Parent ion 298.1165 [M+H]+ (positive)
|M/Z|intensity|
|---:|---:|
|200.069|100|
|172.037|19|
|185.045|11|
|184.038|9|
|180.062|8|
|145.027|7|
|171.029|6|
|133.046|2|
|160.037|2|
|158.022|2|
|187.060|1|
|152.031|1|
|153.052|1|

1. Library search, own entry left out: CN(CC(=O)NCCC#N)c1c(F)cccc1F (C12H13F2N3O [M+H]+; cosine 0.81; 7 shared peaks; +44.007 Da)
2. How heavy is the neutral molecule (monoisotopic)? 297.1089
3. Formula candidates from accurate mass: C9H20FN5OS2 (-0.4 ppm), C14H14F3N3O (+1.1 ppm), C8H16FN5O6 (+2.6 ppm), C12H19N5S2 (+3.5 ppm), C14H17F2N3S (-6.4 ppm); 31 CHNOPSFCl formulas within 10 ppm
4. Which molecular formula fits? C14H14F3N3O
5. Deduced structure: Fc1cc(F)c(F)c2c1N(Cc1nnc(CC)o1)CCC2
6. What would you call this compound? 1-[(5-ethyl-1,3,4-oxadiazol-2-yl)methyl]-5,6,8-trifluoro-1,2,3,4-tetrahydroquinoline
7. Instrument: Bruker timsTOF Pro 2
8. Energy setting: 40 eV
9. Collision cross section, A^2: 163.9
